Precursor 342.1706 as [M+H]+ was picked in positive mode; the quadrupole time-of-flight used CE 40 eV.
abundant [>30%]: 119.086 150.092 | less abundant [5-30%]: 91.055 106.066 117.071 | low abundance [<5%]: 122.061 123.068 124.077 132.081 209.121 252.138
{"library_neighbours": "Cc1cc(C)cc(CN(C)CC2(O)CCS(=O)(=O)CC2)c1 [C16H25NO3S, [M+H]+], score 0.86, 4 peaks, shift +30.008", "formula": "C20H23NO4", "smiles": "Cc1ccc(C(C)C(=O)Nc2ccc(C)c(OC(C)C(=O)O)c2)cc1"}
